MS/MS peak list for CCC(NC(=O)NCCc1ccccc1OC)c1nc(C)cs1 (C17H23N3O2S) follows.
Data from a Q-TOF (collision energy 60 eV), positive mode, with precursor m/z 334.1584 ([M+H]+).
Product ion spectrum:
# Peak m/z	Height	Ion
68.050	0.05	C4H6N+
72.003	0.04
73.011	0.15
77.039	0.06	C6H5+
79.054	0.06	C6H7+
100.022	0.09	C4H6NS+
103.055	0.05	C8H7+
105.070	0.13	C8H9+
106.069	0.03
107.073	0.02	C7H9N+
112.022	0.42	C5H6NS+
135.081	0.06	C9H11O+
140.053	1.00	C7H10NS+
